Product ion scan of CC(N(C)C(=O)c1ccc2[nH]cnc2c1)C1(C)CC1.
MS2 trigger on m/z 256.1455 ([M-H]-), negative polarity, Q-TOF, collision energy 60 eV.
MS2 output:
| m/z | rel. int. | ion |
|---|---|---|
| 115.0297 | 510 | C7H3N2- |
| 116.0374 | 999 | C7H4N2- |
| 129.0450 | 22 | C8H5N2- |
| 142.0412 | 77 | C8H4N3- |
| 145.0402 | 30 | C8H5N2O- |
| 170.0357 | 218 |  |
| 172.0518 | 195 | C9H6N3O- |
| 185.0597 | 38 | C10H7N3O- |
CCS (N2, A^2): 176.4
